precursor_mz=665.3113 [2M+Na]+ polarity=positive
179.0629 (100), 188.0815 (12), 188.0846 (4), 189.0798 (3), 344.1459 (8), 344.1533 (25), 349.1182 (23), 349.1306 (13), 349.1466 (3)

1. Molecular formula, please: C15H23N5OS
2. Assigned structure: CCCc1cc(NC(=O)N(CC)CCc2nccs2)n(C)n1
3. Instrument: Bruker timsTOF Pro 2
4. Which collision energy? 40 eV
5. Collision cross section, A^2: 253.6
